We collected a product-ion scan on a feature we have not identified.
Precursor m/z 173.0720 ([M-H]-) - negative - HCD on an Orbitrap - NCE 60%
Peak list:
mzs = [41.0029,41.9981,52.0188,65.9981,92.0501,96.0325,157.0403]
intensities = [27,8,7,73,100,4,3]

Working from [M-H]-: M = 173.0720 + 1.0073 = 174.0793 Da.
Searching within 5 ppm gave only C10H10N2O (-0.2 ppm, RDBE 7), so the assignment is unambiguous.
Explained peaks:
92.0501 C6H6N-, loss of C4H3NO
65.9981 C3NO-, loss of C7H9N
52.0188 C3H2N-, loss of C7H7NO
41.9981 CNO-, loss of C9H9N; cyanate
41.0029 C2HO-, loss of C8H8N2
Annotated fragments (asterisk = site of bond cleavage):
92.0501 *N(*)c1ccccc1
52.0188 *CC(C)=N*
Identify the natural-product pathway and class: Alkaloids; Anthranilic acid alkaloids
Found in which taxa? Homo sapiens
Verdict: edaravone, formula C10H10N2O, SMILES CC1=NN(c2ccccc2)C(=O)C1.
